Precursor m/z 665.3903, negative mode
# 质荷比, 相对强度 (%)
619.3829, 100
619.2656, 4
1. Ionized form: [M+HCOO]-
2. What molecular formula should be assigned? C35H56O9
3. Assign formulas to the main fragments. 619.3829 C35H55O9-
4. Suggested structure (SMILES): CC(=CCCC(C)C1CC(O)C2(C)C3CCC4C(C)(C)C(OC5OCC(O)C(O)C5O)CCC45CC35CC(O)C12C)C(=O)O
5. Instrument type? Orbitrap ID-X
6. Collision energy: NCE 20%
